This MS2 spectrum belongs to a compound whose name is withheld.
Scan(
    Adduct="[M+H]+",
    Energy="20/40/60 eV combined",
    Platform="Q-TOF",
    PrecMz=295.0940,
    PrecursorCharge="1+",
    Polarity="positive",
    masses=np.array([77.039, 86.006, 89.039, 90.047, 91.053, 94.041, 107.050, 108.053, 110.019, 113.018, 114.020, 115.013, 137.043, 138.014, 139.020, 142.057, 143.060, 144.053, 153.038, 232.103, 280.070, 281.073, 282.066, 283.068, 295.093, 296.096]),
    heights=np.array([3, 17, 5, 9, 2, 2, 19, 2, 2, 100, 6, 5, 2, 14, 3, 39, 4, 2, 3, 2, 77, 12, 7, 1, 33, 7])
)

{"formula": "C14H18N2OS2", "groups": "aniline nitrogen; benzene ring; thiazole", "smiles": "CS(=O)c1ccc(CNc2ncc(CCC)s2)cc1"}
